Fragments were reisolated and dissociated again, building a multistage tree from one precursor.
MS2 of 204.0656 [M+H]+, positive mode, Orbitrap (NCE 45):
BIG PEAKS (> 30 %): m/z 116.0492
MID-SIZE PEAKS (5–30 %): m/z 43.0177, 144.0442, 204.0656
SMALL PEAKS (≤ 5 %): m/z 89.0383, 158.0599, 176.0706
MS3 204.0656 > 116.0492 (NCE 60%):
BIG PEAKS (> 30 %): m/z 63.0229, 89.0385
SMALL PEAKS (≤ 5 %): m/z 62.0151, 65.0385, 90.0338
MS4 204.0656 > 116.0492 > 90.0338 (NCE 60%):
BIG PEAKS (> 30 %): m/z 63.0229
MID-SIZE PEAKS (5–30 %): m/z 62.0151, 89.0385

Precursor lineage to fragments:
C11H10NO3+ -(C3H4O3)-> C8H6N+ -(C2H2)-> C6H4N+
1. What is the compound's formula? C11H9NO3
2. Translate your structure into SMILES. Cc1oc(-c2ccccc2)nc1C(=O)O
